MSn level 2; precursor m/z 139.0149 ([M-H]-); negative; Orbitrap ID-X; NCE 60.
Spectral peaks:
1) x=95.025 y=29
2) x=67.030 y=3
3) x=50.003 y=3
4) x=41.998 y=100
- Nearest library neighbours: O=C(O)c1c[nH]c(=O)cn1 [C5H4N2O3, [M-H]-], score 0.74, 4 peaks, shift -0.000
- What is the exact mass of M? 140.0222
- Determine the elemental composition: C5H4N2O3
- Exercise: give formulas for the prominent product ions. 95.025 C4H3N2O-, 41.998 CNO-
- List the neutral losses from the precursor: CO2 (carbon dioxide) to 95.025
- Do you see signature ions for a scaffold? 41.998 = cyanate
- RDBE: 5
- What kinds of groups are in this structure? carboxylic acid
- Inferred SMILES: [nH]1ncc(C(=O)O)cc1=O
